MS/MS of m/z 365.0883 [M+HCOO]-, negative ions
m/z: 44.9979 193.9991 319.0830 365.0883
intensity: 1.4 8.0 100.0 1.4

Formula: C14H16ClF3N2O
Groups: urea, benzene ring, trifluoromethyl, aryl chloride
Smiles: O=C(Nc1ccc(Cl)c(C(F)(F)F)c1)NC1CCCCC1
Instrument: Orbitrap ID-X
Collision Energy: NCE 15%
